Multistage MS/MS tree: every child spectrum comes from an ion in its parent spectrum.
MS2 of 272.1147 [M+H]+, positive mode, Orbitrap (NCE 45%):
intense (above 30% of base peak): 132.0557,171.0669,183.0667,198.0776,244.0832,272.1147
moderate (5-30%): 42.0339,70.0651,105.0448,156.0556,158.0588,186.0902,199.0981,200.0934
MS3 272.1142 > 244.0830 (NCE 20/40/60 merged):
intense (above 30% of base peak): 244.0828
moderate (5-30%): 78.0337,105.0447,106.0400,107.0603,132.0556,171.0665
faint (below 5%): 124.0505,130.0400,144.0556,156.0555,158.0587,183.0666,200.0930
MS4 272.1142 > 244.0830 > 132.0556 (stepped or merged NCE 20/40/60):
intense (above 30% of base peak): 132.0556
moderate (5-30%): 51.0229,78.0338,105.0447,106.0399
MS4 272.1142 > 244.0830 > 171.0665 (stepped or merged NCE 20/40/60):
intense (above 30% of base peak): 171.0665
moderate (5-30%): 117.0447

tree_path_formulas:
C13H14N5O2+ -(C2H4)-> C11H10N5O2+
{"formula": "C13H13N5O2", "smiles": "c12cc(C(=O)O)nn1c(-c1cnn(CC)c1C)ccn2"}
